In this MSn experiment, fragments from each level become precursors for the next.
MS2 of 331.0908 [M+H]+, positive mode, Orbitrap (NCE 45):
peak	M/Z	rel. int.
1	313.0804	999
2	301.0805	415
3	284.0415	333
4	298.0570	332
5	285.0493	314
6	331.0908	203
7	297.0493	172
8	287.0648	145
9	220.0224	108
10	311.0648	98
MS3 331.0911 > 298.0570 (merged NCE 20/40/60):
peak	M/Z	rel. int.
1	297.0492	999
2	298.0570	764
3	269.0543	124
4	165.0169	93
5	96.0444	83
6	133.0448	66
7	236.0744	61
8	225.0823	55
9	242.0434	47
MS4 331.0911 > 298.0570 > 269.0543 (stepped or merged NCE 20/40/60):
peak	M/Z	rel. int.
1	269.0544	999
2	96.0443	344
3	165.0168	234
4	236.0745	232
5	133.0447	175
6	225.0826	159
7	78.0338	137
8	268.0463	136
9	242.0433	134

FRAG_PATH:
C17H16FN2O2S+ -(CH5O)-> C16H11FN2OS+ -(CHO)-> C15H10FN2S+
Which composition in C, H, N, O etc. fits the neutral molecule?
C17H15FN2O2S
SMILES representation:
O=c1[nH]c(C2CCOCC2)nc2cc(-c3ccc(F)cc3)sc12
